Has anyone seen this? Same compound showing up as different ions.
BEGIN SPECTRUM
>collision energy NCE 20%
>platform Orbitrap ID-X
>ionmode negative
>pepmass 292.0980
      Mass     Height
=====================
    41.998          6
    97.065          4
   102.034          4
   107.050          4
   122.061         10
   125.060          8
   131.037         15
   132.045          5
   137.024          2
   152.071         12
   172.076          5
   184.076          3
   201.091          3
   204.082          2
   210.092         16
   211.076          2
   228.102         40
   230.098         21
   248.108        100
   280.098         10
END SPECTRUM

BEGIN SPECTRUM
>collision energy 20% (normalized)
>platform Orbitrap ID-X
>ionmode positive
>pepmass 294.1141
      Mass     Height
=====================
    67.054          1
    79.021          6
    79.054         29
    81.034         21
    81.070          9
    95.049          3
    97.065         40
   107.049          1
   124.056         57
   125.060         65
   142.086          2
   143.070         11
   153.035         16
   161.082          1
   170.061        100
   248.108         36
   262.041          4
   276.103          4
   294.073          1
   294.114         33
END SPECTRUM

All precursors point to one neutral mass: 293.1053 from 292.0980 as [M-H]-; 293.1068 from 294.1141 as [M+H]+.
{"formula": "C15H16FNO4", "fragments": "from the [M+H]+ precursor, 248.108 C14H15FNO2+, 170.061 C8H9FNO2+, 125.060 C7H9O2+, 124.056 C7H7FN+, 97.065 C6H9O+", "smiles": "O=C(O)C(NC(=O)C1CC2CCC1O2)c1ccccc1F"}
